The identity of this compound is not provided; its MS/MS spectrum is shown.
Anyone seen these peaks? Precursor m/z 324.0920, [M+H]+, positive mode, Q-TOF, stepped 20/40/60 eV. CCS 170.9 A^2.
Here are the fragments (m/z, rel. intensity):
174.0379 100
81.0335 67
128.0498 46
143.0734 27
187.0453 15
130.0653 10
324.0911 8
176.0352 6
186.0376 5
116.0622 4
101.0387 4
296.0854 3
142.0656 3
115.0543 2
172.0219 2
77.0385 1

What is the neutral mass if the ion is [M+H]+? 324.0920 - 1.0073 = 323.0847 Da.
At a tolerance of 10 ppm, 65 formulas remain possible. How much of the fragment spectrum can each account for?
C13H14FN5O2S -1.5 ppm, 97%
C16H13N5OS +2.0 ppm, 98%
C14H18N3O2PS -3.1 ppm, 97%
C15H18ClN3OS -3.7 ppm, 97%
The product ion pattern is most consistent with C16H13N5OS (mass error +2.0 ppm, RDBE 13).
Consistent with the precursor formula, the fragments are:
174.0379 C10H8NS+, loss of C6H6N4O
143.0734 C10H9N+, loss of C6H5N4OS
130.0653 C9H8N+, loss of C7H6N4OS
128.0498 C9H6N+, loss of C7H8N4OS
81.0335 C5H5O+, loss of C11H9N5S
Cleaved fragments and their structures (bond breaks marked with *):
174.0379 *SCc1ccc2ccccc2n1
143.0734 *Cc1ccc2ccccc2n1
130.0653 *c1ccc2ccccc2n1
128.0498 *c1ccc2ccccc2n1
Final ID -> c1coc(Cn2nnnc2SCc2ccc3ccccc3n2)c1 | C16H13N5OS
